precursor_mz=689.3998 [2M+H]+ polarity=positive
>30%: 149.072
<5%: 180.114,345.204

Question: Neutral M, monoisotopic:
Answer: 344.1961
Question: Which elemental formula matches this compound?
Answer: C17H24N6O2
Question: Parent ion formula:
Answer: C34H49N12O4+
Question: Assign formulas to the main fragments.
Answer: 345.204 C17H25N6O2+; 149.072 C8H9N2O+
Question: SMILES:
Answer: N(C)(C)c1ccc(C(=O)NCC2CC(c3nncn3C)CC2O)cn1
Question: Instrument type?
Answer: Bruker timsTOF Pro 2
Question: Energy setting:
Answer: 60 eV
Question: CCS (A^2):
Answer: 252.3
